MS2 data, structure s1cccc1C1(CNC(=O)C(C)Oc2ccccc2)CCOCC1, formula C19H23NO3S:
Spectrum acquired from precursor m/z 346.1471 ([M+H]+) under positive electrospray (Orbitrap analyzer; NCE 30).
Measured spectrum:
m/z 56.0492/225;83.0487/106;84.0804/50;97.0104/48;97.0644/175;111.0260/41;114.0910/68;121.0645/999;135.0260/175;137.0417/129;150.0912/56;163.0575/158;166.0861/99;167.0525/37;178.0862/34;181.0682/99;224.1107/45;232.1337/40;262.1445/24;346.1471/57.
